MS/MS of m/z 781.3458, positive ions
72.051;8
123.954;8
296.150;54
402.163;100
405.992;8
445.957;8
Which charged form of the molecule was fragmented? [2M+Na]+. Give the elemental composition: C16H25N7O2S. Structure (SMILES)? Cc1nc(CN2CCN(CC(=O)Nc3nnc(CC(C)C)s3)CC2)no1. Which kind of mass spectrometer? Bruker timsTOF Pro 2. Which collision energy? 40 eV. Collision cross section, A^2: 283.2.
